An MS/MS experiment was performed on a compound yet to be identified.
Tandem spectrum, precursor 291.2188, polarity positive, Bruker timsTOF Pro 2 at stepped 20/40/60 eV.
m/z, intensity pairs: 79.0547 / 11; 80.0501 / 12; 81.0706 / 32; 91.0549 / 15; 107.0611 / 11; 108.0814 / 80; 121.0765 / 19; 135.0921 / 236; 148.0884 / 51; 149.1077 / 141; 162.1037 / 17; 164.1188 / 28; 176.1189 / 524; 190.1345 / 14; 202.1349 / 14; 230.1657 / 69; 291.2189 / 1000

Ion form [M+H]+; neutral M computed as 291.2188 - 1.0073 = 290.2115.
How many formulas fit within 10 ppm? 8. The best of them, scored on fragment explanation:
C13H27FN4O2 -1.0 ppm, 8%
C16H26N4O +3.0 ppm, 100%
C9H23FN10 +8.3 ppm, 59%
Formula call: C16H26N4O | +3.0 ppm | RDBE 6
Formulas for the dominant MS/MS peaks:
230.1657 C14H20N3+, loss of C2H7NO
176.1189 C10H14N3+, loss of C6H13NO
149.1077 C9H13N2+, loss of C7H14N2O
148.0884 C8H10N3+, loss of C8H17NO
135.0921 C8H11N2+, loss of C8H16N2O
108.0814 C7H10N+, loss of C9H17N3O
81.0706 C6H9+, loss of C10H18N4O
Structural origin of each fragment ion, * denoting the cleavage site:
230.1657 *C1CCN(c2nc(C)nc3c2CCCC3)CC1
149.1077 *c1nc(C)nc2c1CCCC2
135.0921 *c1nc(*)c2c(n1)CCCC2
The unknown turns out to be 2-{[1-(2-methyl-5,6,7,8-tetrahydroquinazolin-4-yl)piperidin-4-yl]amino}ethan-1-ol; its formula is C16H26N4O and its SMILES is Cc1nc2c(c(N3CCC(NCCO)CC3)n1)CCCC2.
